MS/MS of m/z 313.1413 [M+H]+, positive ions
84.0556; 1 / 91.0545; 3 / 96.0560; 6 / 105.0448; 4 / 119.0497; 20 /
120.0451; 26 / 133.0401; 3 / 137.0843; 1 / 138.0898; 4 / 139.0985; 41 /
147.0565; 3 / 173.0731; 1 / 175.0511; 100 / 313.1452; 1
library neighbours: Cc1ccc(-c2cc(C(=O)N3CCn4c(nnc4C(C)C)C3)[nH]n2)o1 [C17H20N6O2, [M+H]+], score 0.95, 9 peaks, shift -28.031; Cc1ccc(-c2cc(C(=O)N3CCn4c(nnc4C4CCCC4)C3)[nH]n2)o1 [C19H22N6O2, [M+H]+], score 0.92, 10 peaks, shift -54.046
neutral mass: 312.1335
formula: C15H16N6O2
fragments: 175.0511 C9H7N2O2+, 139.0985 C6H11N4+, 96.0560 C4H6N3+
groups: amide, furan, pyrazole
smiles: Cc1ccc(-c2cc(C(=O)N3CCn4c(C)nnc4C3)[nH]n2)o1
instrument: Bruker timsTOF Pro 2
collision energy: 40 eV
ccs: 180.7
